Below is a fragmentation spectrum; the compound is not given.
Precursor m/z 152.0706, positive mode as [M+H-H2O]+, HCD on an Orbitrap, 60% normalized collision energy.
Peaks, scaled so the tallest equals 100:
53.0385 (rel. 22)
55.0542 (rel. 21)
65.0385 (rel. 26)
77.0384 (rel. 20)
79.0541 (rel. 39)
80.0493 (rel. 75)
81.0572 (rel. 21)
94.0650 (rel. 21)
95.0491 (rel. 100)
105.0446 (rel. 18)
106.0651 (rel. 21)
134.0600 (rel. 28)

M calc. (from [M+H-H2O]+): 152.0706 + 17.0033 = 169.0739 Da
Considering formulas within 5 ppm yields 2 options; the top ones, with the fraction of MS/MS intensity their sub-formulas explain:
C8H11NO3 0.0 ppm, 96%
Fragment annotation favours C8H11NO3, with a 0.0 ppm error and RDBE of 4.
Key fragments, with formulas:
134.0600 C8H8NO+, loss of water (H2O)
106.0651 C7H8N+, loss of CH2O2
94.0650 C6H8N+, loss of C2H2O2
81.0572 C5H7N+, loss of C3H3O2
80.0493 C5H6N+, loss of C3H4O2
Record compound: pyridoxine [C8H11NO3] Cc1ncc(CO)c(CO)c1O
Compound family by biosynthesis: Alkaloids > Nicotinic acid alkaloids > Pyridine alkaloids
